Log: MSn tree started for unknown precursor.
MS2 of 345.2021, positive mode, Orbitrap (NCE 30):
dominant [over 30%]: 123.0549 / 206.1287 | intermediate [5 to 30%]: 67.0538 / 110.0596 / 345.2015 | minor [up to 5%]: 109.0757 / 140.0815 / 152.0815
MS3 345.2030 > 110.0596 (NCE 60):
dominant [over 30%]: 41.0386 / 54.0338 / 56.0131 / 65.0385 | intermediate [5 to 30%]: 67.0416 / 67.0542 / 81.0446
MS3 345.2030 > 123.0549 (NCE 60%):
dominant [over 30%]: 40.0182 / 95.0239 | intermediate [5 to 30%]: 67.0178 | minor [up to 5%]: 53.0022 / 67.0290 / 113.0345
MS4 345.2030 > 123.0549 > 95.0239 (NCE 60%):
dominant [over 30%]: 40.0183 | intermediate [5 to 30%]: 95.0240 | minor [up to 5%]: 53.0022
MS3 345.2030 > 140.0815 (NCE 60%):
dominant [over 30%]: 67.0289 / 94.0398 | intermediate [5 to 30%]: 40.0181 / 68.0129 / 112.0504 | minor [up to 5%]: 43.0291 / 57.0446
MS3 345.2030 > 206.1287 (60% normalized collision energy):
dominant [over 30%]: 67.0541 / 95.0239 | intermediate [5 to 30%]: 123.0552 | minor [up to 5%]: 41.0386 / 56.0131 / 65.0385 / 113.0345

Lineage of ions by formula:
C17H25N6O2+ -(C11H17N5O)-> C6H8NO+
C17H25N6O2+ -(C11H18N4O)-> C6H7N2O+ -(C2H4)-> C4H3N2O+
C17H25N6O2+ -(C11H15N3O)-> C6H10N3O+
C17H25N6O2+ -(C6H9N3O)-> C11H16N3O+
Q: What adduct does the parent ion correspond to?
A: [M+H]+
Q: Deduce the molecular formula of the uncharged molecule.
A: C17H24N6O2
Q: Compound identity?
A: 3-ETHOXY-N-[1-(1-ETHYL-1H-PYRAZOLE-5-CARBONYL)PIPERIDIN-4-YL]PYRAZIN-2-AMINE
Q: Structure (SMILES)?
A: n1ccnc(OCC)c1NC1CCN(C(=O)c2ccnn2CC)CC1
